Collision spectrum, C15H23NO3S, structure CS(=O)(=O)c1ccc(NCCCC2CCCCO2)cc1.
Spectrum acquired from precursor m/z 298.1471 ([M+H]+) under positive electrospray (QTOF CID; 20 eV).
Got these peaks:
67.055 / 2 (C5H7+), 71.050 / 6 (C4H7O+), 85.066 / 2 (C5H9O+), 106.066 / 4 (C7H8N+), 109.102 / 9 (C8H13+), 127.112 / 100 (C8H15O+), 146.097 / 5 (C10H12N+), 184.043 / 7 (C8H10NO2S+), 219.163 / 17 (C14H21NO+), 298.148 / 30 (C15H24NO3S+)
CCS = 176.0
